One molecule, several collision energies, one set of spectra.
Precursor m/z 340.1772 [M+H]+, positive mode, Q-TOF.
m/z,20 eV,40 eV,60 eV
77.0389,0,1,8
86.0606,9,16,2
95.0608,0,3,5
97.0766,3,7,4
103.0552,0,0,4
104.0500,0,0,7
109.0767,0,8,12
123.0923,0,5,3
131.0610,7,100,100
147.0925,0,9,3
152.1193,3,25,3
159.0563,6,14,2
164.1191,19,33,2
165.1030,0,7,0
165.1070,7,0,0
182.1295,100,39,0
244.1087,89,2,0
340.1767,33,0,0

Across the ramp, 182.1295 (C9H16N3O+) is the base peak at the low end and 131.0610 (C8H7N2+) at the high end.
{"fragments": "244.1087 C13H14N3O2+, 182.1295 C9H16N3O+, 164.1191 C9H14N3+, 159.0563 C9H7N2O+, 152.1193 C8H14N3+, 131.0610 C8H7N2+, 109.0767 C6H9N2+, 86.0606 C4H8NO+", "formula": "C18H21N5O2", "smiles": "Cc1c(C2OCCC2NC(=O)Cc2ccc3[nH]ncc3c2)cnn1C", "name": "N-[(2R,3S)-2-(1,5-dimethyl-1H-pyrazol-4-yl)oxolan-3-yl]-2-(1H-indazol-5-yl)acetamide"}
